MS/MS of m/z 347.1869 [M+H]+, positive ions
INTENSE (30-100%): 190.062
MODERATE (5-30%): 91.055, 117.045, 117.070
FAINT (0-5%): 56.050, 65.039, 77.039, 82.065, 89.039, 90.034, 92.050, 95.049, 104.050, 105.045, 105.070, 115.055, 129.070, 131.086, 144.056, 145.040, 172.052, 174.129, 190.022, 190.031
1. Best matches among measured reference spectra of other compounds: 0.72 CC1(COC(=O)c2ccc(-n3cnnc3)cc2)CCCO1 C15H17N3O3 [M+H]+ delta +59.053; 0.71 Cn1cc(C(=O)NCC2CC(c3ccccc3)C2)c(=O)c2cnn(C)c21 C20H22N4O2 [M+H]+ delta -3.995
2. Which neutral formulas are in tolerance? C21H22N4O (+0.8 ppm), C13H26N6O3S (+2.6 ppm), C11H28FN4O5P (+4.3 ppm); 23 CHNOPSFCl formulas within 5 ppm
3. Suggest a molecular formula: C21H22N4O
4. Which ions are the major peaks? 117.070 C9H9+; 95.049 C6H7O+; 91.055 C7H7+
5. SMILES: N1(C(=O)c2ncn(-c3ccccc3)n2)CCC(Cc2ccccc2)CC1
6. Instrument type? Orbitrap ID-X
7. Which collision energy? NCE 60
